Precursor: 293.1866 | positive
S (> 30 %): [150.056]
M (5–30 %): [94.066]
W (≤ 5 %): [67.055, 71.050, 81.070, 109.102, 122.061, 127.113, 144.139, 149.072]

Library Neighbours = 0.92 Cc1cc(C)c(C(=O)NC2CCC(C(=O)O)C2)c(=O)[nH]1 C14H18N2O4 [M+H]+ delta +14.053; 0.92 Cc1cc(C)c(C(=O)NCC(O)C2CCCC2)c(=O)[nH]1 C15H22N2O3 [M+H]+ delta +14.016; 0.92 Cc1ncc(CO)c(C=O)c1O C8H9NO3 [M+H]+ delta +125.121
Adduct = [M+H]+
Formula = C16H24N2O3
Fragments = 150.056 C8H8NO2+, 149.072 C8H9N2O+, 144.139 C8H18NO+, 94.066 C6H8N+, 71.050 C4H7O+
Smiles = Cc1cc(C)c(C(=O)NC(C)CCC2CCCO2)c(=O)[nH]1
Instrument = Bruker timsTOF Pro 2
Collision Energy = 40 eV
Ccs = 169.2
